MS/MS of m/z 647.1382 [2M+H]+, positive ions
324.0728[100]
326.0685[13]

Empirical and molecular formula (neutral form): C15H17NO3S2
Formula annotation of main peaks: 324.0728 C15H18NO3S2+
Total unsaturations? 8
Which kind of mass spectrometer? Bruker timsTOF Pro 2
Collision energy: 20 eV
Collision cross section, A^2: 230.5
